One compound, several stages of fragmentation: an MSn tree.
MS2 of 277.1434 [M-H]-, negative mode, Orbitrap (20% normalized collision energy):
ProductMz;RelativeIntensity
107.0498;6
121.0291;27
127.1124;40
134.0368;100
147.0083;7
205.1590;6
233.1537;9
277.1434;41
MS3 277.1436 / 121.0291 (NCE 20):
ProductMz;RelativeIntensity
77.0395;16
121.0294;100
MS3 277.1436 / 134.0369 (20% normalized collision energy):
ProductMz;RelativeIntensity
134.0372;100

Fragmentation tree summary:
C16H21O4-, minus C9H16O2 gives C7H5O2-
C16H21O4-, minus C8H15O2 gives C8H6O2-
FORMULA: C16H22O4
SMILES: CCCCC(CC)COC(=O)c1ccccc1C(=O)O
NAME: 2-[(2~{S})-2-ethylhexoxy]carbonylbenzoic acid
REPORTED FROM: Eichhornia crassipes, Artemisia baldshuanica
